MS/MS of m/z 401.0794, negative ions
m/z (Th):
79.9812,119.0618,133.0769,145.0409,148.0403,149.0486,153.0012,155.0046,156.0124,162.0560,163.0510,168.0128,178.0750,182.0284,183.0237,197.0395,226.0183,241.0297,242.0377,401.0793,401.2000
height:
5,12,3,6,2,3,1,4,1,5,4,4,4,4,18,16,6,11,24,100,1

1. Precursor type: [M-H]-
2. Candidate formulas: C17H17F3N2O4S (+1.4 ppm), C13H19N6O5PS (-2.1 ppm), C13H16FN6O6P (+3.4 ppm); 224 CHNOPSFCl formulas within 10 ppm
3. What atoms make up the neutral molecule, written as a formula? C17H17F3N2O4S
4. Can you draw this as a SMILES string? COC(=O)c1cc(S(N)(=O)=O)ccc1N(C)Cc1ccccc1C(F)(F)F
5. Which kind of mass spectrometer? Bruker timsTOF Pro 2
6. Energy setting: stepped 20/40/60 eV
7. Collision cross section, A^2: 195.0
